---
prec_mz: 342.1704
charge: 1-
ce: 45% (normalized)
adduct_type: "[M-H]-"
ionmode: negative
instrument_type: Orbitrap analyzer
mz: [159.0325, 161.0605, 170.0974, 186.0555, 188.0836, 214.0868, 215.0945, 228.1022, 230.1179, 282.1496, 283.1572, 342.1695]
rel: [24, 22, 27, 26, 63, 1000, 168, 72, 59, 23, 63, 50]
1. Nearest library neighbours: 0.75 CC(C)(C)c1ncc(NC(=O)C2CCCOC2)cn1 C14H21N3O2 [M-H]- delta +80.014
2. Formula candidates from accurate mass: C18H27F2NOS (-1.4 ppm), C15H25F4NO3 (+1.8 ppm), C20H25NO4 (-2.0 ppm), C11H24F3N7S (+3.1 ppm), C14H31Cl2N3O2 (-4.8 ppm); 20 CHNOPSFCl formulas within 5 ppm
3. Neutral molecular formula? C20H25NO4
4. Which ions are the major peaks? 283.1572 C18H21NO2-, 228.1022 C14H14NO2-, 215.0945 C13H13NO2-, 214.0868 C13H12NO2-, 188.0836 C12H12O2-
5. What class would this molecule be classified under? Phenol ethers / Anisoles
6. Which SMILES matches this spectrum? COc1ccc(C2(C#N)CCC(C(=O)O)CC2)cc1OC1CCCC1
7. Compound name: Cilomilast
